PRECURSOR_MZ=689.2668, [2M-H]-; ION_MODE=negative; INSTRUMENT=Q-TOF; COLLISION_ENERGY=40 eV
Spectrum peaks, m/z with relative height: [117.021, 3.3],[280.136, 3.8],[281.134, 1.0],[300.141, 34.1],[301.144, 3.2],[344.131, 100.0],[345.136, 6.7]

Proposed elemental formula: C19H20FNO4. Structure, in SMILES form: COc1ccccc1CC(C)(C)NC(=O)c1ccc(C(=O)O)cc1F. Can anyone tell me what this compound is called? 3-fluoro-4-{[1-(2-methoxyphenyl)-2-methylpropan-2-yl]carbamoyl}benzoic acid.
